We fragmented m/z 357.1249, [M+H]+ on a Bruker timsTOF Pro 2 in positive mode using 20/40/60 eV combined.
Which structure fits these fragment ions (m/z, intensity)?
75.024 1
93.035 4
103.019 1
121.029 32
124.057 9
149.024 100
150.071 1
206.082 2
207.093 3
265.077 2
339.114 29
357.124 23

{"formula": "C19H17FN2O4", "smiles": "O=C1C(N(C)C(=O)c2cccc(C(=O)O)c2)CCN1c1ccccc1F", "name": "3-{[1-(2-fluorophenyl)-2-oxopyrrolidin-3-yl](methyl)carbamoyl}benzoic acid"}
